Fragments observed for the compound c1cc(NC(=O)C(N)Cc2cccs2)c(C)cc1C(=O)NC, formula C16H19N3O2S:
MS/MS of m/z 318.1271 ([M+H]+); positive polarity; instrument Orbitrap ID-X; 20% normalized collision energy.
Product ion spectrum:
#1 '165.102' '1000' C9H13N2O+
#2 '126.037' '477' C6H8NS+
#3 '220.109' '230' C11H14N3O2+
#4 '301.101' '86' C16H17N2O2S+
#5 '146.060' '45' C9H8NO+
#6 '134.060' '35' C8H8NO+
#7 '99.026' '25' C5H7S+
#8 '203.082' '23' C11H11N2O2+
